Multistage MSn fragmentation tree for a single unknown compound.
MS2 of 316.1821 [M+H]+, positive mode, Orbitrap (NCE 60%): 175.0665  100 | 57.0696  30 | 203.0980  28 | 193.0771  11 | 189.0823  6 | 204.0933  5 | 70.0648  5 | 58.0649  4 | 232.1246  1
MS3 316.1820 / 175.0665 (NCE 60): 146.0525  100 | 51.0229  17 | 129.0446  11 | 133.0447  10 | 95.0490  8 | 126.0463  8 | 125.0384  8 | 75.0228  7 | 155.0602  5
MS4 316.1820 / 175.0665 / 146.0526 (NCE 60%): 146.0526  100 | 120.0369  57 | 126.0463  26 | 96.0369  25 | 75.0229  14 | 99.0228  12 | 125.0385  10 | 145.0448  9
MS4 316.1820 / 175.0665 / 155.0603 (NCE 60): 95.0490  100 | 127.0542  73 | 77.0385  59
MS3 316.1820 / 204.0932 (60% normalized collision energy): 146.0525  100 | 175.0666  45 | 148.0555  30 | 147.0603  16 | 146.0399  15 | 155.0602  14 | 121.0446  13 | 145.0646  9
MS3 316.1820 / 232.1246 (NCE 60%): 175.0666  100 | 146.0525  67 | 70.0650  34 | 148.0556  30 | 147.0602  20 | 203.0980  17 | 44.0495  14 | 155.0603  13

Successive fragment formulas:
C18H23FN3O+, minus C8H15NO gives C10H8FN2+, minus HN2 gives C10H7F+
C18H23FN3O+, minus C8H15NO gives C10H8FN2+, minus FH gives C10H7N2+
C18H23FN3O+, minus C7H12O gives C11H11FN3+
C18H23FN3O+, minus C5H8O gives C13H15FN3+
{"formula": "C18H22FN3O", "smiles": "CCCCC(=O)N1CCCn2nc(-c3ccc(F)cc3)cc2C1", "name": "1-[2-(4-FLUOROPHENYL)-4H,5H,6H,7H,8H-PYRAZOLO[1,5-A][1,4]DIAZEPIN-5-YL]PENTAN-1-ONE"}
